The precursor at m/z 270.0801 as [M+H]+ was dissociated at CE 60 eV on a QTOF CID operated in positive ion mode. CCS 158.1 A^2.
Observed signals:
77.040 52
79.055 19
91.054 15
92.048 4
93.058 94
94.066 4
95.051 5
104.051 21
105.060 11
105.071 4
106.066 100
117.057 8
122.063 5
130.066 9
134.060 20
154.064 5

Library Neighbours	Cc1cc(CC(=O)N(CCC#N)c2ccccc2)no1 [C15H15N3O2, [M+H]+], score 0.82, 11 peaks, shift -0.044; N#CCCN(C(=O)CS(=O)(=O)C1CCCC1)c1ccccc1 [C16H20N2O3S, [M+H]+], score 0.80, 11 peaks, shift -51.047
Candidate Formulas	C12H15NO4S (+2.4 ppm), C13H8FN5O (+5.7 ppm), C10H18ClFNO2P (-7.2 ppm); 22 CHNOPSFCl formulas within 10 ppm
Formula	C12H15NO4S
Precursor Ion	C12H16NO4S+
Groups	carboxylic acid, aniline nitrogen, sulfonamide, benzene ring
Smiles	C=CCCS(=O)(=O)Nc1cc(C)cc(C(=O)O)c1
